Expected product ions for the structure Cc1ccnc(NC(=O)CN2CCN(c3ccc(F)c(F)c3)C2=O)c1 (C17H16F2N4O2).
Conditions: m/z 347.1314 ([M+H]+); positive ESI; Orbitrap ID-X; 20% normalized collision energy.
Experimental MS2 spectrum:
109.076 54
211.068 999
239.063 230
347.131 592
